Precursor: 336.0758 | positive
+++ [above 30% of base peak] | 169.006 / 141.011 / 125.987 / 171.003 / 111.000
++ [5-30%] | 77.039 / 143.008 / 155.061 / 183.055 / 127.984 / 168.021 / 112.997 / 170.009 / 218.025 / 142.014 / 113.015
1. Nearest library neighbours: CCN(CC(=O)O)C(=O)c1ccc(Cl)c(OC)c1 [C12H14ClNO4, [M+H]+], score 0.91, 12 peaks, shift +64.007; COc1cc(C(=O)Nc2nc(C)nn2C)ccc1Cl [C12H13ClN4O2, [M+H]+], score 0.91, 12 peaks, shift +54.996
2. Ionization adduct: [M+H]+
3. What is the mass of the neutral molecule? 335.0673
4. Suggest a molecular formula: C15H14ClN3O4
5. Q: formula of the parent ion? C15H15ClN3O4+
6. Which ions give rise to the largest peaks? 169.006 C8H6ClO2+, 168.021 C8H7ClNO+, 141.011 C7H6ClO+, 113.015 C6H6Cl+, 111.000 C6H4Cl+, 77.039 C6H5+
7. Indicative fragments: 77.039 = phenyl
8. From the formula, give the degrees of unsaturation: 10
9. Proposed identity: 5-(3-chloro-5-methoxybenzamido)-2-methoxypyridine-3-carboxamide
10. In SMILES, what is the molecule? COc1cc(Cl)cc(C(=O)Nc2cnc(OC)c(C(N)=O)c2)c1
11. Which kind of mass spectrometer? Bruker timsTOF Pro 2
12. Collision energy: 60 eV
13. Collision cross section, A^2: 184.7
